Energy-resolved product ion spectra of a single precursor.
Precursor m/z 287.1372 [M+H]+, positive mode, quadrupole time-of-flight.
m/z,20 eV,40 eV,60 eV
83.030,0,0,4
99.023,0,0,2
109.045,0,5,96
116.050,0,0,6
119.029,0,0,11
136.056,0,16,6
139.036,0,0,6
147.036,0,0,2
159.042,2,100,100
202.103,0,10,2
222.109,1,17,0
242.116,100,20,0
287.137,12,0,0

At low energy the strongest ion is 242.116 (C13H15F3N+), but at high energy 159.042 (C8H6F3+) outgrows it.
Formula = C14H17F3N2O
Smiles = NC(=O)C1(NCc2ccccc2C(F)(F)F)CCCC1
Name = 1-({[2-(trifluoromethyl)phenyl]methyl}amino)cyclopentane-1-carboxamide
